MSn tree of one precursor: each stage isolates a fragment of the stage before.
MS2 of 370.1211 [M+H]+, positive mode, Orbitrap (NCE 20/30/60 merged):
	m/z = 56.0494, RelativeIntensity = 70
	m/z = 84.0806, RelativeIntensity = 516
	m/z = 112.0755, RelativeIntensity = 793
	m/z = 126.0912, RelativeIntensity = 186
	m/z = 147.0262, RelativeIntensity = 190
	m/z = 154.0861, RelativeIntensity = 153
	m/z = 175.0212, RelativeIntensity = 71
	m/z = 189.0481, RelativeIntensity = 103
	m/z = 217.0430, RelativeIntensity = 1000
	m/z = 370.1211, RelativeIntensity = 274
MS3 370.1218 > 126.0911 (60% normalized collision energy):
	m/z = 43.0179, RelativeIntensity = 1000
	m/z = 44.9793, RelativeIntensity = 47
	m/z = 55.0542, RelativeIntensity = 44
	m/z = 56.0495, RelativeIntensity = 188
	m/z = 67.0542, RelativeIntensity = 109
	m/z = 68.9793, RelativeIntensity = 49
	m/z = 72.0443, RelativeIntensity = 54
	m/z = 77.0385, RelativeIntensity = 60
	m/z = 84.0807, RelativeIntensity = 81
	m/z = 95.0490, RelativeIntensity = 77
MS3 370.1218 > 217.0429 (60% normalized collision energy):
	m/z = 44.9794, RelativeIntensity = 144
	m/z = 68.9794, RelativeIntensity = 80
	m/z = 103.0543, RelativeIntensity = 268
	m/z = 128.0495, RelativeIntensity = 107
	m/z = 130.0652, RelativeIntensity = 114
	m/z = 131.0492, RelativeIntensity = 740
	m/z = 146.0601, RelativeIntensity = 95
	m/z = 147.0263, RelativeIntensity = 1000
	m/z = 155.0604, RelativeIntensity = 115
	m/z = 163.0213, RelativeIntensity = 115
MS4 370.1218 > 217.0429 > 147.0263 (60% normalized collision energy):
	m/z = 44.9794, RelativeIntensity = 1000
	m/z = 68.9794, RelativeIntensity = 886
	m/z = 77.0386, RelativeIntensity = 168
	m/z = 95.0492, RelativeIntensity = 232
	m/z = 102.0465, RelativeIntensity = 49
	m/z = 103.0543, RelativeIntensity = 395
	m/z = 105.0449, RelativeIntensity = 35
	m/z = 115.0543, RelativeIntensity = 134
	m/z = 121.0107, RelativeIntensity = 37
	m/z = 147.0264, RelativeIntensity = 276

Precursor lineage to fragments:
C19H20N3O3S+ -(C12H8N2O2S)-> C7H12NO+
C19H20N3O3S+ -(C8H11NO2)-> C11H9N2OS+
- Which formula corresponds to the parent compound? C19H19N3O3S
- Structure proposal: CC(=O)N1CCC(C(=O)Nc2nc(-c3cc4ccccc4o3)cs2)CC1
